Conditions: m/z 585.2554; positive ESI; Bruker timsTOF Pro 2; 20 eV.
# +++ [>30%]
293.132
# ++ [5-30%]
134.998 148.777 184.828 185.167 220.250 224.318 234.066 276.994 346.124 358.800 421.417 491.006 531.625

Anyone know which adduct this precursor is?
[2M+H]+
Molecular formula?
C15H20N2O2S
Fragment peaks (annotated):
293.132 C15H21N2O2S+
Propose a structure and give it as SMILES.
CC(C)(C)c1cc(NC(=O)COCC2CC2)c(C#N)s1
